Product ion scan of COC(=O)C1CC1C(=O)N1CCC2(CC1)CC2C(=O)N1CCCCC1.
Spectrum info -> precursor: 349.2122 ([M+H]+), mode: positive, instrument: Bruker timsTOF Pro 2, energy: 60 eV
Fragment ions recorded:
178.087 81
138.092 239
127.039 189
124.040 85
121.066 78
120.082 85
110.097 123
109.065 216
99.045 253
95.014 113
94.067 70
93.071 178
91.055 200
86.097 999
81.071 275
80.050 53
79.055 141
77.039 238
71.050 113
69.071 62
Ion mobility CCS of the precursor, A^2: 183.6
